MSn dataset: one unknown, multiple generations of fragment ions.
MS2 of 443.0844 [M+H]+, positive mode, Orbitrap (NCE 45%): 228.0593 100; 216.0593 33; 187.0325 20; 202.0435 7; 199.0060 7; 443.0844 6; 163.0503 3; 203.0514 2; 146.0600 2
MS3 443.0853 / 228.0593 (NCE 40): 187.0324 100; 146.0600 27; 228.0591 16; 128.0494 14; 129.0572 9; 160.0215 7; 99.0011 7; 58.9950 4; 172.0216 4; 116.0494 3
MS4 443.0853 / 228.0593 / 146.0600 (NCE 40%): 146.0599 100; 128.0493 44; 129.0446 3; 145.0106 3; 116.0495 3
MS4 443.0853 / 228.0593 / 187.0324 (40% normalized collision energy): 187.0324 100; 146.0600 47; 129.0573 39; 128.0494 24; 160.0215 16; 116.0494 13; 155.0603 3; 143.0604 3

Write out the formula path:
C20H19N4O4S2+, minus C8H9NO4S gives C12H10N3S+, minus C2H3N gives C10H7N2S+
Which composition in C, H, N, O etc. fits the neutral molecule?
C20H18N4O4S2
So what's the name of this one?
N-({2-METHYL-6-PHENYLIMIDAZO[2,1-B][1,3,4]THIADIAZOL-5-YL}METHYL)-2,3-DIHYDRO-1,4-BENZODIOXINE-6-SULFONAMIDE
SMILES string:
Cc1nn2c(CNS(=O)(=O)c3ccc4c(c3)OCCO4)c(-c3ccccc3)nc2s1
